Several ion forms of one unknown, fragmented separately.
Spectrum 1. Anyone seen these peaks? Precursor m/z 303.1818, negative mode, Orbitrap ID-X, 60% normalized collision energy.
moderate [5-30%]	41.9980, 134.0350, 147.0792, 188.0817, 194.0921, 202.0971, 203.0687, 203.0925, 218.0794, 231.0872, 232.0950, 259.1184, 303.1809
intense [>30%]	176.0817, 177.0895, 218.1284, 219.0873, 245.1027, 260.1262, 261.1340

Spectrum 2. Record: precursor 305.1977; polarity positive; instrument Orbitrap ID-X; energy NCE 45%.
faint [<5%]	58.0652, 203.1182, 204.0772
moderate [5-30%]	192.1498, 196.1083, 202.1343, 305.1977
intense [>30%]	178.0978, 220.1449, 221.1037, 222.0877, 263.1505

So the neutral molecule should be 304.1891 from 303.1818 as [M-H]-; 304.1904 from 305.1977 as [M+H]+.
{"formula": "C16H24N4O2", "fragments": "from the [M+H]+ precursor, 263.1505 C13H19N4O2+, 221.1037 C10H13N4O2+, 204.0772 C10H10N3O2+", "smiles": "CCCn1c(=O)c2[nH]c(C3CCCC3)nc2n(CCC)c1=O", "name": "1,3-dipropyl-8-cyclopentylxanthine [dpcpx]"}
